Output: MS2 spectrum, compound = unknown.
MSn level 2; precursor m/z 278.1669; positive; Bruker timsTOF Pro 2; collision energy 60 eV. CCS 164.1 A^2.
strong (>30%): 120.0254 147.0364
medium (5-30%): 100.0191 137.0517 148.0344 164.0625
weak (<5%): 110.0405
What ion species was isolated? [M+H]+
Determine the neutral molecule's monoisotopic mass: 277.1590
m/z 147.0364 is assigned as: C8H4FN2+
Loss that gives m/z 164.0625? C7H14O
Formula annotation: C15H20FN3O
Proper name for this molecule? 4-[(6-fluoroquinazolin-4-yl)amino]-2-methylhexan-1-ol
In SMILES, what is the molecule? c1nc(NC(CC)CC(C)CO)c2cc(F)ccc2n1
